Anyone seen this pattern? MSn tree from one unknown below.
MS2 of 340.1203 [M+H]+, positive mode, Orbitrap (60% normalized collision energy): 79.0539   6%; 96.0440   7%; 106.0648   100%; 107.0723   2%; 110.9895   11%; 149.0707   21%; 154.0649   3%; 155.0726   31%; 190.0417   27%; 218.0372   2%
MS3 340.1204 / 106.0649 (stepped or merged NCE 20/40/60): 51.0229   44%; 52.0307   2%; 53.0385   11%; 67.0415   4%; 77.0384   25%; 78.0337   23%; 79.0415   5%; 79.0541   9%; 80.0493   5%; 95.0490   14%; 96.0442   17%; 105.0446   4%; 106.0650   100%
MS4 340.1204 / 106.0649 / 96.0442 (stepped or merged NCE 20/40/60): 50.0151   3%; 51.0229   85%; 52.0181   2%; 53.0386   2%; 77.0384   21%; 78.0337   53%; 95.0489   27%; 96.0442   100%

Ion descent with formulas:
C19H19ClN3O+, minus C12H11ClN2O gives C7H8N+
Question: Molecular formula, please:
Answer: C19H18ClN3O
Question: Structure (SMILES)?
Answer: CC(NC(=O)Cc1cccn1-c1cccc(Cl)c1)c1cccnc1
